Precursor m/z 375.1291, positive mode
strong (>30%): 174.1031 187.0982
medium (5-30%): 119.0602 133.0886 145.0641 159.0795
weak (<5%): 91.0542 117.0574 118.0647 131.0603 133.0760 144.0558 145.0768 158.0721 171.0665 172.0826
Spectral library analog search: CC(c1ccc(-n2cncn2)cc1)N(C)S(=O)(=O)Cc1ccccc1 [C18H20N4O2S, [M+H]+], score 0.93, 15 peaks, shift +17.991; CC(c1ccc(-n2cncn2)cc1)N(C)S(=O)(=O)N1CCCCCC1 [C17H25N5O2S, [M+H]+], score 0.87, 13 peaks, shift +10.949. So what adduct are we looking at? [M+H]+. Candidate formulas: C18H19FN4O2S (+1.5 ppm), C17H24ClFN2O2S (-3.4 ppm), C9H18F3N8O3P (+7.1 ppm); 118 CHNOPSFCl formulas within 10 ppm. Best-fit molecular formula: C18H19FN4O2S. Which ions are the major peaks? 187.0982 C10H11N4+, 144.0558 C8H6N3+, 91.0542 C7H7+. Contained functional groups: sulfonamide, benzene ring, aryl fluoride. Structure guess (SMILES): CC(c1ccc(-n2cncn2)cc1)N(C)S(=O)(=O)Cc1ccc(F)cc1. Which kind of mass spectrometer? Bruker timsTOF Pro 2. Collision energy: 60 eV. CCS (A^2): 189.6.
